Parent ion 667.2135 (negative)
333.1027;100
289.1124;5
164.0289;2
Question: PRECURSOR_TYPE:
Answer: [2M-H]-
Question: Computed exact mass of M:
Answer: 334.1100
Question: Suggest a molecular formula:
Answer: C15H18N4O3S
Question: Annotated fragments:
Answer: 333.1027 C15H17N4O3S-
Question: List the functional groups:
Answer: carboxylic acid; amide; pyrazole; thiazole
Question: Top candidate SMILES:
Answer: Cn1cc(-c2nc(C(=O)NC3(C(=O)O)CCCCC3)cs2)cn1
Question: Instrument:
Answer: Bruker timsTOF Pro 2
Question: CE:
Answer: 40 eV
Question: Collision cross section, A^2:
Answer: 243.0
